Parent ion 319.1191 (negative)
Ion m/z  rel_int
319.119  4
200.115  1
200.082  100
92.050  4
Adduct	[M-H]-
Candidate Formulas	C9H22ClFN4O5 (+0.3 ppm), C18H16N4O2 (-3.0 ppm), C12H21ClN4O4 (+3.9 ppm); 25 CHNOPSFCl formulas within 5 ppm
Formula	C18H16N4O2
Smiles	Cn1nc(-c2cccc(NC(=O)Nc3ccccc3)c2)ccc1=O
Instrument	Orbitrap ID-X
Collision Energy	NCE 15%
